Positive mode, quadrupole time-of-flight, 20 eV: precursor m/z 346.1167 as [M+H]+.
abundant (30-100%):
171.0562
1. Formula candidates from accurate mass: C18H14F3N3O (+1.5 ppm), C13H23ClF2NO3P (+6.4 ppm), C12H19ClF3N3O3 (+7.9 ppm), C14H21Cl2N5O (-8.4 ppm), C17H22Cl2FNO (+9.2 ppm); 76 CHNOPSFCl formulas within 10 ppm
2. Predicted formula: C18H14F3N3O
3. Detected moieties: amide; benzene ring; pyrazole; trifluoromethyl
4. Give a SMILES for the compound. C(NC(=O)c1ccccc1-n1cccn1)c1cccc(C(F)(F)F)c1
